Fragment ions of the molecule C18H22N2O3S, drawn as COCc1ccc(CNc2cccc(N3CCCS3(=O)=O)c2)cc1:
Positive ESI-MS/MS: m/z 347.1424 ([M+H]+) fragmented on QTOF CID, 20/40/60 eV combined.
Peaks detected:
77.039(4) "C6H5+", 79.055(4) "C6H7+", 91.055(23) "C7H7+", 103.055(10) "C8H7+", 105.070(25) "C8H9+"
119.050(14) "C8H7O+", 120.057(6) "C8H8O+", 132.069(5) "C8H8N2+", 135.081(100) "C9H11O+", 223.124(6) "C15H15N2+"
251.155(14) "C17H19N2+", 315.117(10) "C17H19N2O2S+"
CCS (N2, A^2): 178.6
